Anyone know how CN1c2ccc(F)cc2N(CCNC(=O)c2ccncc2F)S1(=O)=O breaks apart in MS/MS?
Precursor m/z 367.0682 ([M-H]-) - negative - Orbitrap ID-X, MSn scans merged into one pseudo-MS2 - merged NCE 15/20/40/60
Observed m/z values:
| m/z | rel. int. | ion |
|---|---|---|
| 64.0192 | 2 |  |
| 75.0114 | 2 |  |
| 91.0302 | 16 | C5H3N2- |
| 102.0224 | 21 | C6H2N2- |
| 115.0302 | 3 | C7H3N2- |
| 117.0458 | 5 | C7H5N2- |
| 122.0286 | 12 |  |
| 135.0364 | 30 | C7H4FN2- |
| 137.0520 | 2 | C7H6FN2- |
| 185.9903 | 19 | C6H3FN2O2S- |
| 201.0137 | 100 | C7H6FN2O2S- |
